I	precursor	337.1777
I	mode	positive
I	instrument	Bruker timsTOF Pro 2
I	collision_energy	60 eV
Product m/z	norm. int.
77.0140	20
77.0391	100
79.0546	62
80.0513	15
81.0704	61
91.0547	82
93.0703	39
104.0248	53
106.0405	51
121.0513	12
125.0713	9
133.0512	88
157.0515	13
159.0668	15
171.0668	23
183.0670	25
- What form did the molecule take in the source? [M+H]+
- What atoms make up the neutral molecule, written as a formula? C18H20N6O
- Annotate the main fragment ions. 133.0512 C6H5N4+; 104.0248 C5H2N3+; 91.0547 C7H7+; 81.0704 C6H9+; 79.0546 C6H7+
- Rings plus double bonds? 12
- List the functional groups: nitrile; pyrrolidine
- Any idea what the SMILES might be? N#Cc1cnc(N2CC3CCCC3(c3nc(CC4CC4)no3)C2)cn1
